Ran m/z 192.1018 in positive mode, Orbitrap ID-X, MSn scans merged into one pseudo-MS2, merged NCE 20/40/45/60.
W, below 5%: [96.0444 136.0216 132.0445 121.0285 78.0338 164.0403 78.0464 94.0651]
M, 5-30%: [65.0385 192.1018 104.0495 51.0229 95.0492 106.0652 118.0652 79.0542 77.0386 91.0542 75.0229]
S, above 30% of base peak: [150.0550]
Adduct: [M+H]+
Formula: C11H13NO2
Smiles: O=C(O)c1cccc(N2CCCC2)c1
